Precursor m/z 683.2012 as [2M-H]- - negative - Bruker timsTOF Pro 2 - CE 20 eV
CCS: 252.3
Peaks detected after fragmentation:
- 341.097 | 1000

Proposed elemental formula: C18H18N2O3S. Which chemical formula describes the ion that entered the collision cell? C36H35N4O6S2-. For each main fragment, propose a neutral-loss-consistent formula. 341.097 C18H17N2O3S-.
